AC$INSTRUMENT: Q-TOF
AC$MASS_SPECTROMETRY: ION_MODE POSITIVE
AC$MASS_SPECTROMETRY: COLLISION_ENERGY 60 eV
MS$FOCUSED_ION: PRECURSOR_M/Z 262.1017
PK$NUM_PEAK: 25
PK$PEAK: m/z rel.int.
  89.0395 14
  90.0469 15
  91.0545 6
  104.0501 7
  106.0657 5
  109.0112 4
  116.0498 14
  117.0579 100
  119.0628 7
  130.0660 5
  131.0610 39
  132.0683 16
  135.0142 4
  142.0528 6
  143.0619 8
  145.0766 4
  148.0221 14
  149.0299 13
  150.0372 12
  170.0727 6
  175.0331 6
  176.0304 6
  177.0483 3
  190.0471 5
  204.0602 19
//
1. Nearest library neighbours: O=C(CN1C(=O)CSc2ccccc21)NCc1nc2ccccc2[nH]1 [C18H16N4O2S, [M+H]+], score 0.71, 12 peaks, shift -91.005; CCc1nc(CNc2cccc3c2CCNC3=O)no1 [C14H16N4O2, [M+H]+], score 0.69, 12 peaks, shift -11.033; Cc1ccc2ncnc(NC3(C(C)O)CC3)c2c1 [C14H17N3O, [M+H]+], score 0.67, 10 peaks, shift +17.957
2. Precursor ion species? [M+H]+
3. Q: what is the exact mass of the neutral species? 261.0936
4. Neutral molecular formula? C13H15N3OS
5. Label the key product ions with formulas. 204.0602 C10H10N3S+, 175.0331 C9H7N2S+, 135.0142 C7H5NS+
6. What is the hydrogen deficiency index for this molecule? 8
7. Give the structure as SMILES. Cc1ncccc1-c1csc(N2CCOCC2)n1
